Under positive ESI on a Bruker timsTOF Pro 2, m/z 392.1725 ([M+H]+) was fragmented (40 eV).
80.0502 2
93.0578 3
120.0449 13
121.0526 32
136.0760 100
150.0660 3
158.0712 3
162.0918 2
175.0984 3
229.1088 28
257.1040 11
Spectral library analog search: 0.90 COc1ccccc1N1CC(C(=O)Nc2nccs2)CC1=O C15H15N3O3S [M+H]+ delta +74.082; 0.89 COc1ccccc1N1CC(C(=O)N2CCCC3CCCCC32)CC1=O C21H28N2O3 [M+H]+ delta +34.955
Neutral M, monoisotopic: 391.1644
Deduce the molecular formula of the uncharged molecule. C21H21N5O3
What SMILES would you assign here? COc1ccccc1N1CC(C(=O)Nc2cnn(Cc3ccncc3)c2)CC1=O
